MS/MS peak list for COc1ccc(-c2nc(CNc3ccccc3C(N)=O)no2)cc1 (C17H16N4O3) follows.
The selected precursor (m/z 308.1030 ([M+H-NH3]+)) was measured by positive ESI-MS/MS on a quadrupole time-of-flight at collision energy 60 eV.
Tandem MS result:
strong (>30%): 77.039 [C6H5+] 92.026
medium (5-30%): 104.050 [C7H6N+] 105.034 [C7H5O+] 107.049 [C7H7O+] 132.042 132.046 [C8H6NO+] 135.045
weak (<5%): 104.046 105.031 130.050 135.041
